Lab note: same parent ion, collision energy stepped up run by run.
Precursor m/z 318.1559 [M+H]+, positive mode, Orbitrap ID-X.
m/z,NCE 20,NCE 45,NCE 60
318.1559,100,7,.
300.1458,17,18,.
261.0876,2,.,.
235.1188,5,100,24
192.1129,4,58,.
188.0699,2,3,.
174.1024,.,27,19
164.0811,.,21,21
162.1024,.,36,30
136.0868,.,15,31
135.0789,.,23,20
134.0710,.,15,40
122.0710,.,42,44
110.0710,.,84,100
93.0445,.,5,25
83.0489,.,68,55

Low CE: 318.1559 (C15H20N5O3+) most intense. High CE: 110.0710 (C5H8N3+) most intense.
Give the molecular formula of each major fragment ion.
300.1458 C15H18N5O2+, 235.1188 C11H15N4O2+, 192.1129 C10H14N3O+, 174.1024 C10H12N3+, 164.0811 C8H10N3O+, 162.1024 C9H12N3+, 136.0868 C7H10N3+, 135.0789 C7H9N3+
Molecular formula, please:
C15H19N5O3
Any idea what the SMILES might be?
Cc1nccc(NC2COCCC2NC(=O)c2cc(C)on2)n1
